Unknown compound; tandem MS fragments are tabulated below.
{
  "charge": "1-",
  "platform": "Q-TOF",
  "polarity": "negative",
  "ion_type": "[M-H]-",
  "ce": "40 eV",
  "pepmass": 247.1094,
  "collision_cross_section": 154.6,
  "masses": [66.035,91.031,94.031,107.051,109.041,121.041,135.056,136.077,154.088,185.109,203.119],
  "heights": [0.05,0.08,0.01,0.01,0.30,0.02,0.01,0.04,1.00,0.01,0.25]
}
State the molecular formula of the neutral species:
C13H16N2O3
SMILES:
O=C(O)C1CC12CCN(C(=O)c1ccc[nH]1)CC2
